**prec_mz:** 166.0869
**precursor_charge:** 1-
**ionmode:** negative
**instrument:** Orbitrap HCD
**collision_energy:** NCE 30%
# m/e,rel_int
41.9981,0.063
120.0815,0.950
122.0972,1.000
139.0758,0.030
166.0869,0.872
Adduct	[M-H]-
Formula	C9H13NO2
Rdbe	4
Smiles	N#CC1CCCC(CC(=O)O)C1
Name	2-(3-CYANOCYCLOHEXYL)ACETIC ACID
